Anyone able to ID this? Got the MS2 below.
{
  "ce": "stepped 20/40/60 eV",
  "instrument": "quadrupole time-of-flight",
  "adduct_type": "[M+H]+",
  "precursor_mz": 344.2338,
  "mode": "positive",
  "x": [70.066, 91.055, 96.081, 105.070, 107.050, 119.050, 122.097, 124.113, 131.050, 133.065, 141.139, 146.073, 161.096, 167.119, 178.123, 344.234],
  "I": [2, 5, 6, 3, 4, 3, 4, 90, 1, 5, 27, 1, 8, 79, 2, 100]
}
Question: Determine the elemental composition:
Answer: C20H29N3O2
Question: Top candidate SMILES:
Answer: O=C(NCc1ccccc1OC1CCC1)NC1CCN2CCCC2C1
